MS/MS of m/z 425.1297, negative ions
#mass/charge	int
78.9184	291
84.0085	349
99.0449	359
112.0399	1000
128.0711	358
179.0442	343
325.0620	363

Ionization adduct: [M+Cl]-. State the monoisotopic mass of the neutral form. 390.1604. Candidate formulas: C21H19FN6O (-0.4 ppm), C13H23FN8O3S (+1.3 ppm), C20H29ClF2OS (+1.9 ppm), C12H28ClFN6O3S (-3.4 ppm), C20H32ClFS2 (-3.8 ppm); 60 CHNOPSFCl formulas within 5 ppm. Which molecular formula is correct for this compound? C21H19FN6O. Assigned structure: n1c(-c2ccc(F)cc2)c(NCCC(=O)NCc2ccccn2)n2ccncc12. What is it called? 3-{[2-(4-FLUOROPHENYL)IMIDAZO[1,2-A]PYRAZIN-3-YL]AMINO}-N-[(PYRIDIN-2-YL)METHYL]PROPANAMIDE. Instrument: Orbitrap ID-X. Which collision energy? 60% (normalized).
